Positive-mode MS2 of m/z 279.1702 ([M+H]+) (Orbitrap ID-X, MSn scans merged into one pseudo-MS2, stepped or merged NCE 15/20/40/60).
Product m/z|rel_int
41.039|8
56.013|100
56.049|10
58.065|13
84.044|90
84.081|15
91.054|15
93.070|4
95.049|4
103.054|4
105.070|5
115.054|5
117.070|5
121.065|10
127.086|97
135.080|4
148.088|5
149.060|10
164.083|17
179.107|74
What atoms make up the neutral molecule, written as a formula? C15H22N2O3. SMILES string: COc1cc(C)c(C(C)NC(=O)N2CCC2)cc1OC.
